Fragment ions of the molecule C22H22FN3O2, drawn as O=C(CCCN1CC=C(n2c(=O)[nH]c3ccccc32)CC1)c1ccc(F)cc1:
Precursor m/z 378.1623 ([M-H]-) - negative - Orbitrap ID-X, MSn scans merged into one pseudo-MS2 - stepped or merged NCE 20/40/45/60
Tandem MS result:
41.9983	61
117.0455	229
131.0609	70
133.0402	755
141.0454	78
143.0610	999
185.0713	437
378.1607	315
